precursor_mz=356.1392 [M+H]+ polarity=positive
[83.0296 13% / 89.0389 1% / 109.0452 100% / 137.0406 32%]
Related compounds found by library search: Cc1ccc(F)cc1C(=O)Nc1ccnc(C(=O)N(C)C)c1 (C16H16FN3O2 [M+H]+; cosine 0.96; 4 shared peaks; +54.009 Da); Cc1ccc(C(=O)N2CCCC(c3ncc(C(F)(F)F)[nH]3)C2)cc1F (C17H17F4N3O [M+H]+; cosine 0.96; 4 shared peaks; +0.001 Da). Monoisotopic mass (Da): 355.1308. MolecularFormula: C17H17F4N3O. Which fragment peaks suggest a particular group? 109.0452 = fluorobenzyl. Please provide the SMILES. Cc1ccc(F)cc1C(=O)N1CCCC(c2ncc(C(F)(F)F)[nH]2)C1. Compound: 1-(5-fluoro-2-methylbenzoyl)-3-[5-(trifluoromethyl)-1H-imidazol-2-yl]piperidine. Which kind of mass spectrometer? Bruker timsTOF Pro 2. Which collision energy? 60 eV. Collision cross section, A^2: 176.3.
